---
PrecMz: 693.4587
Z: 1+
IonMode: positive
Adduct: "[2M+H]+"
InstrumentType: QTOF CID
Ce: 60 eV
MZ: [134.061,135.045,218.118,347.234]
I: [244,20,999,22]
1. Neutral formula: C20H30N2O3
2. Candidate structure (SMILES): C1(C(CO)CNC(=O)c2ccc(NC(=O)CC(C)C)c(C)c2)CCC1
